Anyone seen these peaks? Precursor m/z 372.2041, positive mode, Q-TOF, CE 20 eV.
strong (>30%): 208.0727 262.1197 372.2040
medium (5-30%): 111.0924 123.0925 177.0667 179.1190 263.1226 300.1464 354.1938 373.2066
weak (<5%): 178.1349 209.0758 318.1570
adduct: [M+H]+
neutral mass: 371.1957
candidate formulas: C10H27FN9O3P (+2.6 ppm), C19H25N5O3 (+2.9 ppm), C17H22FN9 (-3.8 ppm), C19H33NO2S2 (+4.2 ppm), C17H35Cl2NO3 (-6.9 ppm); 49 CHNOPSFCl formulas within 10 ppm
formula: C19H25N5O3
precursor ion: C19H26N5O3+
fragments: 354.1938 C19H24N5O2+, 262.1197 C13H16N3O3+, 208.0727 C9H10N3O3+, 177.0667 C9H9N2O2+, 123.0925 C7H11N2+
smiles: Cc1nn(C)c(C)c1C1OCCC1NC(=O)c1cnc(OCC2CC2)cn1
